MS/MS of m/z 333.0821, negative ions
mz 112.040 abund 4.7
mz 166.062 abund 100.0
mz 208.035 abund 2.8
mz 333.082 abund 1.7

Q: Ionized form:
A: [M-H]-
Q: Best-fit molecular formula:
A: C15H15FN4O2S
Q: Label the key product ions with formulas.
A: 112.040 C5H6NO2-
Q: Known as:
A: N-{5-[(4-fluorophenyl)methyl]-1,3,4-thiadiazol-2-yl}-6-oxopiperidine-3-carboxamide
Q: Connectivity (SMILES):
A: c1(NC(=O)C2CCC(=O)NC2)nnc(Cc2ccc(F)cc2)s1
Q: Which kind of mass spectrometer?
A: Bruker timsTOF Pro 2
Q: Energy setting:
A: 40 eV
Q: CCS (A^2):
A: 184.0
